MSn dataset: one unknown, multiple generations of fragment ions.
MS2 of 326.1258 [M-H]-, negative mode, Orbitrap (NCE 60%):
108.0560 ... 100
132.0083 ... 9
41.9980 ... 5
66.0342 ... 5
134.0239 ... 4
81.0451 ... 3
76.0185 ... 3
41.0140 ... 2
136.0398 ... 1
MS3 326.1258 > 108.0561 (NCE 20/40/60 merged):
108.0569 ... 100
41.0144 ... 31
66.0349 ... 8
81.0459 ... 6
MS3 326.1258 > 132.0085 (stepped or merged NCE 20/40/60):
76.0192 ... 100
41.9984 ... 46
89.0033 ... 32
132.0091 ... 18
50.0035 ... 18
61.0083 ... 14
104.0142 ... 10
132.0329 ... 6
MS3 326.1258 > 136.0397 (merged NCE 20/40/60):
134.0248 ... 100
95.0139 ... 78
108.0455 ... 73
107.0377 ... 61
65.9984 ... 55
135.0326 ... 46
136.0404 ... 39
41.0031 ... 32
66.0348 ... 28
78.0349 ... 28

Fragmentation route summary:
C16H16N5O3- -(C11H10N2O3)-> C5H6N3-
C16H16N5O3- -(C9H14N4O)-> C7H2NO2-
C16H16N5O3- -(C9H10N4O)-> C7H6NO2-
formula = C16H17N5O3
smiles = O=C(Nc1ccc2c(c1)OCO2)N1CC(n2cc(C3CC3)nn2)C1
